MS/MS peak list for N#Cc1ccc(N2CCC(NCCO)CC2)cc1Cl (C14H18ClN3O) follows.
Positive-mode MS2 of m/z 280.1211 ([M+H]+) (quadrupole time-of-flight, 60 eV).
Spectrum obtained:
#m/z (Th),intensity
100.0186,53
102.0342,32
129.0452,39
135.9955,100
142.0532,24
155.0609,32
163.0066,48
164.0015,40
165.0215,25
168.0680,12
CCS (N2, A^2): 173.3
